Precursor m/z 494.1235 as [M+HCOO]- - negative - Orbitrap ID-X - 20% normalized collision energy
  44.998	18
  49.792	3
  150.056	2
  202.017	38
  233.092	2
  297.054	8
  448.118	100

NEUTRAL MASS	449.1257
CANDIDATE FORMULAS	C20H23N3O7S (-0.8 ppm), C15H23F4N3O6S (+2.1 ppm), C14H24F4N5O3PS (-4.6 ppm); 130 CHNOPSFCl formulas within 5 ppm
FORMULA	C20H23N3O7S
NEUTRAL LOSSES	CH2O2 (formic acid from the adduct) to 448.118
RDBE	11
SMILES	COC(=O)c1cc(S(=O)(=O)N2CCCC2C(=O)Nc2ccc3c(c2)OCCO3)cn1C
